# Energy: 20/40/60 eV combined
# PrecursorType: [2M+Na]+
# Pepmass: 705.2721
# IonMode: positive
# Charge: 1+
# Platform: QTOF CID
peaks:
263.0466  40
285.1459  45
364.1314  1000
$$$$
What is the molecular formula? C15H23N3O4S. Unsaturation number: 6.
